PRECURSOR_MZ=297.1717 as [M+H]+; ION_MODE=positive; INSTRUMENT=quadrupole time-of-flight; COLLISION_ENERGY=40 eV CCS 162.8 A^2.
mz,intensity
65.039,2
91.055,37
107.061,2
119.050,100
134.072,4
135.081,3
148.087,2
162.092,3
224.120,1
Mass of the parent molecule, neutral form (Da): 296.1637. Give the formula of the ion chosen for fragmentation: C17H21N4O+. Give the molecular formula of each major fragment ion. 134.072 C7H8N3+; 119.050 C8H7O+; 91.055 C7H7+. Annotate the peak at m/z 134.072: C7H8N3+. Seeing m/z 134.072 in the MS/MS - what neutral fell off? C10H13NO. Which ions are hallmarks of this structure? 91.055 = benzyl/tropylium. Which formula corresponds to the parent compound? C17H20N4O. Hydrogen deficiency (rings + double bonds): 10. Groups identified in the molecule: amide; tertiary amine; benzene ring; pyrimidine. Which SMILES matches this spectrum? CN(C)C(=O)c1cccc(CN2CCc3cncnc3C2)c1.
